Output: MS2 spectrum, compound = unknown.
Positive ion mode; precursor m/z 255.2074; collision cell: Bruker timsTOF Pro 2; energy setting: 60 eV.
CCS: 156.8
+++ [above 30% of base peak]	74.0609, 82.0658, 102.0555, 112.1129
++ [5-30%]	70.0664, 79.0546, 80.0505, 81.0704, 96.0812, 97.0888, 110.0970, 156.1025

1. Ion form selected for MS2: [M+H]+
2. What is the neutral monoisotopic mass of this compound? 254.1994
3. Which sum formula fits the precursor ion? C14H27N2O2+
4. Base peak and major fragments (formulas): 112.1129 C7H14N+, 102.0555 C4H8NO2+, 82.0658 C5H8N+, 74.0609 C3H8NO+, 70.0664 C4H8N+
5. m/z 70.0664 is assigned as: C4H8N+
6. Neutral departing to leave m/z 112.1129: C7H13NO2
7. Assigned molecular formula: C14H26N2O2
8. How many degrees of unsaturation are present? 3
9. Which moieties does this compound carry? carboxylic acid, tertiary amine, piperidine
10. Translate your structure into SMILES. O=C(O)CN1CCCC(CN2CCC(C)CC2)C1
